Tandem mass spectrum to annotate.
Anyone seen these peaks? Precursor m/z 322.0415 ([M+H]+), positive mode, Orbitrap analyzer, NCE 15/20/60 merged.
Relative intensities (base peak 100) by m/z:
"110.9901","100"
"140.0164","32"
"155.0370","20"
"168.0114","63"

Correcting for [M+H]+, the parent compound comes out at 322.0415 - 1.0073 = 321.0342 Da.
40 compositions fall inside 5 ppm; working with C14H12ClN3O2S (+1.1 ppm; RDBE 10).
Fragment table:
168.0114 C7H6NO2S+, loss of C7H7ClN2
155.0370 C7H8ClN2+, loss of C7H5NO2S
140.0164 C6H6NOS+, loss of C8H7ClN2O
110.9901 C5H3OS+, loss of C9H10ClN3O
The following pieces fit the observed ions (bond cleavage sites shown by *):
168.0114 *C(=O)CNC(=O)c1cccs1
155.0370 *NN=Cc1cccc(Cl)c1
140.0164 *CNC(=O)c1cccs1
110.9901 *C(=O)c1cccs1
It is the C14H12ClN3O2S compound drawn as N(=Cc1cccc(Cl)c1)NC(=O)CNC(=O)c1cccs1.
FYI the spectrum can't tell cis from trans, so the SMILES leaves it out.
